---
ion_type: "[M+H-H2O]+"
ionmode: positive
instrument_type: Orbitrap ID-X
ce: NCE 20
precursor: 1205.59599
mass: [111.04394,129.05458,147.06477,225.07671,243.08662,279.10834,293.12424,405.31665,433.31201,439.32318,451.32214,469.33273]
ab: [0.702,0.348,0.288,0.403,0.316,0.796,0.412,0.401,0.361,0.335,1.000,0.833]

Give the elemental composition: C58H94O27
Canonical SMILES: CC1OC(OC2C(O)COC(OC3C(C)OC(OC4C(OC(=O)C56CCC(C)(C)CC5C5=CCC7C8(C)CC(O)C(OC9OC(CO)C(O)C(O)C9O)C(C)(CO)C8C(O)CC7(C)C5(C)CC6)OCC(O)C4O)C(O)C3O)C2O)C(O)C(O)C1O
Which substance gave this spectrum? Mi-saponin A
Source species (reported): Madhuca longifolia, Mimusops elengi, Argania spinosa and 1 more
